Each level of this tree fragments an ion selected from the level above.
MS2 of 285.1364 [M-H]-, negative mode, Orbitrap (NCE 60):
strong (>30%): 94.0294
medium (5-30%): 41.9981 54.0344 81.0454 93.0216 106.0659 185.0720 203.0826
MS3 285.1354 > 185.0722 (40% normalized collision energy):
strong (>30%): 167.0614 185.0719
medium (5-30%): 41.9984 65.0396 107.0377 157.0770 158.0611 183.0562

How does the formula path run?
C15H17N4O2- -(C4H8N2O)-> C11H9N2O-
Question: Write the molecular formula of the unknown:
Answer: C15H18N4O2
Question: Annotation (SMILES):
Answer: Cn1nccc1C1CCCCN1C(=O)c1ccc[nH]c1=O
